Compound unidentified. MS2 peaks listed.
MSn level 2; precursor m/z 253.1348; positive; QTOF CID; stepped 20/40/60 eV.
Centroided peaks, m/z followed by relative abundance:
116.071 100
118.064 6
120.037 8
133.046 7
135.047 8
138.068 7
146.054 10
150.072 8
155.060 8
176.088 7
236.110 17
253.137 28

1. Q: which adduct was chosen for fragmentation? [M+H]+
2. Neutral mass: 252.1274
3. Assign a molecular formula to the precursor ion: C13H18FN2O2+
4. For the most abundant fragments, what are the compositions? 236.110 C13H15FNO2+, 146.054 C10H7F+, 116.071 C5H10NO2+
5. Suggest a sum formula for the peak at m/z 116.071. C5H10NO2+
6. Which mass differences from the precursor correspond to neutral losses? H3N (ammonia) to 236.110
7. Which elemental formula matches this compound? C13H17FN2O2
8. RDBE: 6
9. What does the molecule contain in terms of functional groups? amide, methoxy, secondary amine, benzene ring, piperazine, aryl fluoride
10. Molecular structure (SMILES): COCC(=O)N1CCNCC1c1cccc(F)c1
